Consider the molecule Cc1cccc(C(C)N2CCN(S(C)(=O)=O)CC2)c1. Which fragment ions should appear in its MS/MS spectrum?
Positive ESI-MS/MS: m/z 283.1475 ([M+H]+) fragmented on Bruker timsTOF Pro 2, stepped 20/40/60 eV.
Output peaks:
strong (>30%): 119.0859 [C9H11+]
medium (5-30%): 77.0388 [C6H5+] 91.0545 [C7H7+] 103.0544 [C8H7+] 117.0700 [C9H9+] 165.0696
weak (<5%): 85.0762 [C4H9N2+] 87.0918 [C4H11N2+] 93.0701 [C7H9+] 104.0620 [C8H8+] 115.0544 [C9H7+]
Ion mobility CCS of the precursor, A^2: 163.8
